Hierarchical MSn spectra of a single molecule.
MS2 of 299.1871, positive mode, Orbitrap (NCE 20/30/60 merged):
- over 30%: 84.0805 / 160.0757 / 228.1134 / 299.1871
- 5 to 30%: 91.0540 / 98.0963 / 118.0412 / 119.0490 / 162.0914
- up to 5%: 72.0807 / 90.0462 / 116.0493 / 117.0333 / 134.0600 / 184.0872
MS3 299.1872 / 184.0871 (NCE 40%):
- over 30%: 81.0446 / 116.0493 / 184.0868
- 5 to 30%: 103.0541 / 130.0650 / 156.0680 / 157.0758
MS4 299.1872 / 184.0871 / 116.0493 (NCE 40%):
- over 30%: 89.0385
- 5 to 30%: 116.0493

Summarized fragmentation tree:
C17H23N4O+, minus C6H13NO gives C11H10N3+, minus C3H4N2 gives C8H6N+
1. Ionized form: [M+H]+
2. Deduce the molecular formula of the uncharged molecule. C17H22N4O
3. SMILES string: O=C(NCCN1CCCC1)c1cccc(Cn2ccnc2)c1
